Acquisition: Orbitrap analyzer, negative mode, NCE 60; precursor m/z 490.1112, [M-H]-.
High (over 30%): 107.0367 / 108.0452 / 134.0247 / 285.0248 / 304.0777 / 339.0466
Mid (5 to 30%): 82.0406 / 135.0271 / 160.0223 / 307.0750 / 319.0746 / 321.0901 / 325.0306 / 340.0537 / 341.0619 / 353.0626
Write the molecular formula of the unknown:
C25H22ClN5O2S
Which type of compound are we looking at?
Organoheterocyclic compounds / Thienodiazepines
What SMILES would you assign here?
Cc1sc2c(c1C)C(c1ccc(Cl)cc1)=NC(CC(=O)Nc1ccc(O)cc1)c1nnc(C)n1-2
What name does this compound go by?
birabresib
